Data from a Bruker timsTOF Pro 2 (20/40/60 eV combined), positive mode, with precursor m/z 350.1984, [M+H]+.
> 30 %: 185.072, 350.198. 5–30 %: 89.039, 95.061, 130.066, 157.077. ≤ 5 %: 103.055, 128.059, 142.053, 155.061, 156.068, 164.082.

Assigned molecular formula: C20H23N5O. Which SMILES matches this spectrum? c1(-n2cccn2)ccc(C(=O)N2CCC(c3c[nH]nc3C)CC2)cc1C.
